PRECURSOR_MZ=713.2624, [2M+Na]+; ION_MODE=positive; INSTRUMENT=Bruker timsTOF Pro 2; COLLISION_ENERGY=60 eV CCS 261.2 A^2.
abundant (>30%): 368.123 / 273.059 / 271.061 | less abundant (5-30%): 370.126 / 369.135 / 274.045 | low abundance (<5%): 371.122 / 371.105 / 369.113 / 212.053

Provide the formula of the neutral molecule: C17H20ClN5O
Connectivity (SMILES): OC1(Cc2nncn2C)CCCN(Cc2ccc(Cl)cc2C#N)C1
